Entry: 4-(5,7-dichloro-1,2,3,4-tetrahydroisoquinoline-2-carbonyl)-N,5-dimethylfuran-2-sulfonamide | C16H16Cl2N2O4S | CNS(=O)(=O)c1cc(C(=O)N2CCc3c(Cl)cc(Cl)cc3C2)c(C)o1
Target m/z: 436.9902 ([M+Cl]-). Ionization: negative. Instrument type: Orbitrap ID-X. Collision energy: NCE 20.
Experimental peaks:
mz: [401.013,93.996,306.011]
intensity: [1.00,0.24,0.08]
ion: ["C16H15Cl2N2O4S-","CH4NO2S-",null]
